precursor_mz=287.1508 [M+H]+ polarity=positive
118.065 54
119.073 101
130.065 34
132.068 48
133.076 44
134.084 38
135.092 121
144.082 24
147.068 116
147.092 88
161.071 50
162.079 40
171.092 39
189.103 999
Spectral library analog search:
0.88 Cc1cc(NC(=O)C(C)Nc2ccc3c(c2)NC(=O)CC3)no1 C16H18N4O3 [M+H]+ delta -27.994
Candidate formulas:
C15H18N4O2 (+1.9 ppm), C14H23ClN2O2 (-4.5 ppm), C10H18F4N4O (+6.5 ppm); 23 CHNOPSFCl formulas within 10 ppm
From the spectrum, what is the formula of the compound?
C15H18N4O2
Molecular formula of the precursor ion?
C15H19N4O2+
Fragmentation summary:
189.103 C11H13N2O+, 147.092 C9H11N2+, 135.092 C8H11N2+, 119.073 C8H9N+, 118.065 C8H8N+
Q: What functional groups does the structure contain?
lactam; aniline nitrogen; benzene ring
Putative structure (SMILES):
c12cc(NC(C)c3nc(CC)no3)ccc1CCC(=O)N2
Instrument:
Bruker timsTOF Pro 2
Collision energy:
40 eV
CCS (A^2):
175.7
